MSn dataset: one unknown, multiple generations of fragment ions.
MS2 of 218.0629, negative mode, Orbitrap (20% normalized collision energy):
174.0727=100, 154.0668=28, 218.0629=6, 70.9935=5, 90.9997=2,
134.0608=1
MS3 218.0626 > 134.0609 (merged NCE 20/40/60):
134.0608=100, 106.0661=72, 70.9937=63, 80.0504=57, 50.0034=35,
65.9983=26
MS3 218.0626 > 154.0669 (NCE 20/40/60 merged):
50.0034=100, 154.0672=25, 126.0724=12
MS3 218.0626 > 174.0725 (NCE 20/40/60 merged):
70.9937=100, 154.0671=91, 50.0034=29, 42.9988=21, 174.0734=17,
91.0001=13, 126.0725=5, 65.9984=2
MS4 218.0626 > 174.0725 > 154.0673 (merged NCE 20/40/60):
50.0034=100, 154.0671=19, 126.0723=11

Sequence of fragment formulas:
C9H10F2NO3- -(CH2F2O2)-> C8H8NO-
C9H10F2NO3- -(CHFO2)-> C8H9FNO-
C9H10F2NO3- -(CO2)-> C8H10F2NO- -(FH)-> C8H9FNO-
Q: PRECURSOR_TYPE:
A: [M-H]-
Q: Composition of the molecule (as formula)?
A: C9H11F2NO3
Q: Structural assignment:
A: C(C)(C)(C)c1nc(C(F)F)c(C(=O)O)o1
